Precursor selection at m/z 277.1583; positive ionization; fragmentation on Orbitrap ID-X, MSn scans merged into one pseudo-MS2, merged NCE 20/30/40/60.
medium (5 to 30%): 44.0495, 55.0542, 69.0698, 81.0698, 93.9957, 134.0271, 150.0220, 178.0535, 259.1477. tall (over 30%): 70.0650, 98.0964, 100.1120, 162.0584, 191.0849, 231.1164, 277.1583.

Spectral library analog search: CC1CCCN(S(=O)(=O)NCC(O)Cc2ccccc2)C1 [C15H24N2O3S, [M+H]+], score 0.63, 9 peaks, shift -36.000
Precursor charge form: [M+H]+
Possible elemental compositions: C10H18F2N6O (0.0 ppm), C12H24N2O3S (+0.9 ppm), C12H22ClFN4 (-2.5 ppm); 8 CHNOPSFCl formulas within 5 ppm
Formula: C12H24N2O3S
Major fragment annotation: 231.1164 C10H19N2O2S+; 191.0849 C7H15N2O2S+; 70.0650 C4H8N+
Any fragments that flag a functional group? 70.0650 = pyrrolinium (proline/pyrrolidine immonium)
double_bond_equivalents: 2
What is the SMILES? O=S(=O)(N1CCCCCC1)N1CCCC1CCO
